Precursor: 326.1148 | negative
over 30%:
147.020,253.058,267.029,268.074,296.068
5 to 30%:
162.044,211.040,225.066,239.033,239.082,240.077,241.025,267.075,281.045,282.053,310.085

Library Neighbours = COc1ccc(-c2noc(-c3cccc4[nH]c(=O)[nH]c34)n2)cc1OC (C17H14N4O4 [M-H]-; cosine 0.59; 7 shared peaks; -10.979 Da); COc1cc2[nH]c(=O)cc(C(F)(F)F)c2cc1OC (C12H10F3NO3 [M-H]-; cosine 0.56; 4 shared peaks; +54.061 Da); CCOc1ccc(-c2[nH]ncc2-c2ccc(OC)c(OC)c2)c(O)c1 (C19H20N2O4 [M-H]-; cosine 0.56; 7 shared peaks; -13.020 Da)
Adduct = [M-H]-
Neutral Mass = 327.1219
Formula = C17H17N3O4
Precursor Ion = C17H16N3O4-
Fragments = 310.085 C16H12N3O4-; 296.068 C15H10N3O4-; 282.053 C14H8N3O4-; 281.045 C14H7N3O4-; 268.074 C14H10N3O3-; 240.077 C13H10N3O2-; 162.044 C8H6N2O2-; 147.020 C7H3N2O2-
Rdbe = 11
Smiles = c1(-c2noc(-c3cc(CC)[nH]c(=O)c3)n2)ccc(OC)c(OC)c1
Instrument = Bruker timsTOF Pro 2
Collision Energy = 40 eV
Ccs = 189.6
